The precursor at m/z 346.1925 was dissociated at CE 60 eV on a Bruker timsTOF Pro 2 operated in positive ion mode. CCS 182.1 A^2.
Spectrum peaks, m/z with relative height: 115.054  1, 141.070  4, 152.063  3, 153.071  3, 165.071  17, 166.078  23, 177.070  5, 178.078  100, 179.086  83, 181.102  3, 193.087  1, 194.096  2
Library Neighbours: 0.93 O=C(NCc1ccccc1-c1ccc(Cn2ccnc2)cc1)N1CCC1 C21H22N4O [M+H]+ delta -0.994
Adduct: [M+H]+
Formula: C22H23N3O
Precursor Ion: C22H24N3O+
Fragments: 179.086 C14H11+, 178.078 C14H10+, 166.078 C13H10+
Smiles: O=C(NCc1ccccc1-c1ccc(Cn2ccnc2)cc1)C1CCC1
